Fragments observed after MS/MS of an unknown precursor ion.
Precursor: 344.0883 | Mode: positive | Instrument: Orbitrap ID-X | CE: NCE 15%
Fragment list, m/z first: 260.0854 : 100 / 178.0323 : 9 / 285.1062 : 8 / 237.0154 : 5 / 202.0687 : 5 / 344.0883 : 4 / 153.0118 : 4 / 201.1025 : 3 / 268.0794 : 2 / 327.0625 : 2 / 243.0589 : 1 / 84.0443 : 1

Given [M+H]+, one obtains M = 344.0883 - 1.0073 = 343.0810 Da.
A 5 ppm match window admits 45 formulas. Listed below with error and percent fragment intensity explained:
C16H19ClFNO2S +0.3 ppm, 96%
C17H17N3OS2 -0.8 ppm, 100%
C9H19ClFN7S2 -1.7 ppm, 97%
C17H17N3OS2 explains m/z 84.0443 as C4H6NO+, a fragment for which C9H19ClFN7S2 has no subformula.
Selected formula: C17H17N3OS2 (error -0.8 ppm, RDBE 11).
Product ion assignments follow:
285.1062 C16H17N2OS+, loss of CHNS
260.0854 C13H14N3OS+, loss of C4H4S
237.0154 C10H9N2OS2+, loss of C7H9N
178.0323 C9H8NOS+, loss of C8H10N2S
153.0118 C6H5N2OS+, loss of C11H13NS
So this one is 6-methyl-N-(2-methylphenyl)-4-(2-thienyl)-2-thioxo-1,2,3,4-tetrahydro-5-pyrimidinecarboxamide, C17H17N3OS2, with SMILES CC1=C(C(=O)Nc2ccccc2C)C(c2cccs2)NC(=S)N1.
